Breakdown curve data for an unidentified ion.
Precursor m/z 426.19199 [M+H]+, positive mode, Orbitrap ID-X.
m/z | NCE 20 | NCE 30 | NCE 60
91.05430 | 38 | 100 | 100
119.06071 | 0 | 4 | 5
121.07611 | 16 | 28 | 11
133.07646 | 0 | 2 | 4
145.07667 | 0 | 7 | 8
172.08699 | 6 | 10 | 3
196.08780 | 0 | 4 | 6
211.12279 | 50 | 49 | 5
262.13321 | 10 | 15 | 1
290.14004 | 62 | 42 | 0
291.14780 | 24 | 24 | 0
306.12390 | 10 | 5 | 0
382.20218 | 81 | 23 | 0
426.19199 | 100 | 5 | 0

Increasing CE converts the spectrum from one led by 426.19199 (C25H24N5O2+) to one led by 91.05430 (C7H7+).
1. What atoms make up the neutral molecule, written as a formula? C25H23N5O2
2. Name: BENZYL 3-[4-(PYRIDIN-2-YL)PIPERAZIN-1-YL]QUINOXALINE-2-CARBOXYLATE
3. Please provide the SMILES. O=C(OCc1ccccc1)c1nc2ccccc2nc1N1CCN(c2ccccn2)CC1
